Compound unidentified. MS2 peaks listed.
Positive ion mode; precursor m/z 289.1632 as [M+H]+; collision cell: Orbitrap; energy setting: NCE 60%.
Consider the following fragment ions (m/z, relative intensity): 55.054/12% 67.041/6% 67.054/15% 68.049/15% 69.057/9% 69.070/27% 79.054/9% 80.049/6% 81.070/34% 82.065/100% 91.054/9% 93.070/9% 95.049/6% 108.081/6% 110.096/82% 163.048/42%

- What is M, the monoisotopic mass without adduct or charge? 288.1562
- Deduce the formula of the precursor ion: C13H20F3N4+
- Top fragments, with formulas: 163.048 C6H6F3N2+; 110.096 C7H12N+; 82.065 C5H8N+; 81.070 C6H9+; 69.070 C5H9+
- Peak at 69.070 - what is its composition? C5H9+
- Which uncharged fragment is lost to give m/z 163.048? C7H14N2
- MolecularFormula: C13H19F3N4
- Number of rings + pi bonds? 5
- Which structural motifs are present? secondary amine; pyrrolidine; pyrazole; trifluoromethyl
- Candidate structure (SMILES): C12(CCC1)NCCC2NCc1cc(C(F)(F)F)nn1C
